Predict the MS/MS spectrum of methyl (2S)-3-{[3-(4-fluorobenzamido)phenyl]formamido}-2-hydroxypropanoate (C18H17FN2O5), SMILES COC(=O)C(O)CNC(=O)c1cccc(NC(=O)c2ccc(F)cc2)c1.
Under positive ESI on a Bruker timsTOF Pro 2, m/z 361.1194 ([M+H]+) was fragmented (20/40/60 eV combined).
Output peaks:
ProductMz, Relative intensity, annotation
95.0293, 9.4, C6H4F+
123.0244, 82.7, C7H4FO+
185.0632, 2.0, 
186.0714, 3.8, C12H9FN+
188.0511, 3.1, 
196.0562, 3.8, C13H7FN+
214.0667, 12.7, C13H9FNO+
242.0616, 100.0, C14H9FNO2+
301.0990, 4.2, C16H14FN2O3+
361.1198, 6.9, C18H18FN2O5+
